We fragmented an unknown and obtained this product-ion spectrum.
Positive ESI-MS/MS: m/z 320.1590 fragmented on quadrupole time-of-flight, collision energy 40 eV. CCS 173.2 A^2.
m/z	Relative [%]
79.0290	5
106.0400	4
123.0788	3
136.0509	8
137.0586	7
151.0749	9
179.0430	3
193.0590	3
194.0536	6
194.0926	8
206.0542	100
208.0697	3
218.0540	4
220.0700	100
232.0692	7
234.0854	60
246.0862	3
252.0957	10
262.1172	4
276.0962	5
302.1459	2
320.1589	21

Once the [M+H]+ adduct is accounted for, M = 320.1590 - 1.0073 = 319.1517 Da.
Of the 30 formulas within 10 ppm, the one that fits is C14H20F3N3O2 (+3.0 ppm, RDBE 5).
Product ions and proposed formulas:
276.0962 C11H13F3N3O2+, loss of C3H8
252.0957 C9H13F3N3O2+, loss of C5H8
234.0854 C9H11F3N3O+, loss of C5H10O
232.0692 C9H9F3N3O+, loss of C5H12O
220.0700 C8H9F3N3O+, loss of C6H12O
206.0542 C7H7F3N3O+, loss of C7H14O
194.0926 C9H12N3O2+, loss of C5H9F3
194.0536 C6H7F3N3O+, loss of C8H14O
136.0509 C6H6N3O+, loss of C8H15F3O
Cleaved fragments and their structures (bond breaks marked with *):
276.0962 *C1CN(c2ccc(OCC(F)(F)F)nn2)CCCO1
252.0957 *OCCCN(*)c1ccc(OCC(F)(F)F)nn1
194.0926 *Oc1ccc(N2CCCOC(*)C2)nn1
194.0536 *N(*)c1ccc(OCC(F)(F)F)nn1
Solution: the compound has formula C14H20F3N3O2 and SMILES CC(C)C1CN(c2ccc(OCC(F)(F)F)nn2)CCCO1.
